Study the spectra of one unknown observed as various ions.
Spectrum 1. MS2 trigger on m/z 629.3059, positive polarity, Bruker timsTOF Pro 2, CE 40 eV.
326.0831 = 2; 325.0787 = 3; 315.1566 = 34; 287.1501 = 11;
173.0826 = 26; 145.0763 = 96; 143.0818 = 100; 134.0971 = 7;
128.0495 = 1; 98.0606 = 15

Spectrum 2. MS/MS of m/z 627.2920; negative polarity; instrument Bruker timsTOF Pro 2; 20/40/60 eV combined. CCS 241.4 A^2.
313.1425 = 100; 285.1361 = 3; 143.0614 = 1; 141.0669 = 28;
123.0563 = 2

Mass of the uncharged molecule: 314.1493 from 629.3059 as [2M+H]+, 314.1496 from 627.2920 as [2M-H]-.
formula: C15H18N6O2
fragments: from the [2M-H]- precursor, 313.1425 C15H17N6O2-; 141.0669 C6H9N2O2-
smiles: CC(NC(=O)C1CCCC(=O)N1)c1ccc(-c2nn[nH]n2)cc1
